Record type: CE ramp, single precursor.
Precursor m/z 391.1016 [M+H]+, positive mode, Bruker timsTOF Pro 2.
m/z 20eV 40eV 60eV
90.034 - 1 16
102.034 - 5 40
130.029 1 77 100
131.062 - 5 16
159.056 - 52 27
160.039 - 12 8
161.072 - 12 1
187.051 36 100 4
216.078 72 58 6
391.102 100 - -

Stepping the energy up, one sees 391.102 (C18H14F3N4O3+) lose its lead to 130.029 (C8H4NO+).
Proposed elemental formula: C18H13F3N4O3
Proposed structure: c1(F)c(F)ccc(NC(=O)CNC(=O)c2nn(C)c(=O)c3ccccc23)c1F
Title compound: 2-[(3-methyl-4-oxo-3,4-dihydrophthalazin-1-yl)formamido]-N-(2,3,4-trifluorophenyl)acetamide
